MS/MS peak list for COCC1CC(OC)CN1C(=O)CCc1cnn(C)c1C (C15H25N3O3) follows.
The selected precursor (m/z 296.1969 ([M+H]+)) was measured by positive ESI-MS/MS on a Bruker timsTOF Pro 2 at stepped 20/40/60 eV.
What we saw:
30-100%:
109.077 [C6H9N2+], 146.118 [C7H16NO2+], 296.198 [C15H26N3O3+]
5-30%:
82.066 [C5H8N+], 114.092 [C6H12NO+], 264.171 [C14H22N3O2+]
0-5%:
71.050 [C4H7O+], 80.050 [C5H6N+], 151.087 [C8H11N2O+]
